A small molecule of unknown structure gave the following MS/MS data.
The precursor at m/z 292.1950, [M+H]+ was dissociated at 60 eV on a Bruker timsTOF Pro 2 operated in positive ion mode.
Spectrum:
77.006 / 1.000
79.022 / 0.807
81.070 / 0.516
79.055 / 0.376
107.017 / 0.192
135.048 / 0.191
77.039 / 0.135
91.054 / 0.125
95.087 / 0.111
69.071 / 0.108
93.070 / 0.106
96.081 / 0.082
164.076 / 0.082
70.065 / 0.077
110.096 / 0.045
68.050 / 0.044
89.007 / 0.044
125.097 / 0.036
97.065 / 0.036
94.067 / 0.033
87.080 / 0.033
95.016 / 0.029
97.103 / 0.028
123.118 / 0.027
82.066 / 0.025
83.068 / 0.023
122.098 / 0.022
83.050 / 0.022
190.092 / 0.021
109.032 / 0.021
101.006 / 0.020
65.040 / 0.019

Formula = C14H29NO3S
Groups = secondary amine
Smiles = CCS(=O)(=O)CC(C)NCC1CCOC1C(C)(C)C
Name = {[(2S,3R)-2-tert-butyloxolan-3-yl]methyl}[1-(ethanesulfonyl)propan-2-yl]amine
